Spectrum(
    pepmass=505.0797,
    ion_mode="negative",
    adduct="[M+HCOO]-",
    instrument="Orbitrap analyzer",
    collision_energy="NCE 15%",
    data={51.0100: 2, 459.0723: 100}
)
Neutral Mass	460.0817
Candidate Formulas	C21H15F3N4O3S (-0.4 ppm), C10H27Cl2N6O6PS (-2.7 ppm), C22H16F3N2O4P (+3.3 ppm), C18H17Cl2F3N6O (+4.8 ppm); 214 CHNOPSFCl formulas within 5 ppm
Formula	C21H15F3N4O3S
Fragments	459.0723 C21H14F3N4O3S-
Smiles	O=C(NCc1ccc(S(=O)(=O)c2cccc(C(F)(F)F)c2)cc1)c1cnc2[nH]ncc2c1
